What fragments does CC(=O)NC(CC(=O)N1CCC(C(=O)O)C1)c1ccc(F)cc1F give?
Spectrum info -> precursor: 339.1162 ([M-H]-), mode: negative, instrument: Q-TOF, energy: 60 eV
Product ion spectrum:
```text
  93.014 = 27 "C6H2F-"
  111.025 = 4
  113.020 = 45 "C6H3F2-"
  114.056 = 60 "C5H8NO2-"
  119.030 = 4 "C8H4F-"
  134.040 = 8 "C8H5FN-"
  135.025 = 14
  136.020 = 7
  137.041 = 51
  138.036 = 6
  139.036 = 4 "C8H5F2-"
  142.030 = 16 "C9H4NO-"
  160.057 = 12 "C10H7FN-"
  162.036 = 100 "C9H5FNO-"
  175.044 = 3 "C10H6FNO-"
  191.099 = 4 "C11H12FN2-"
```
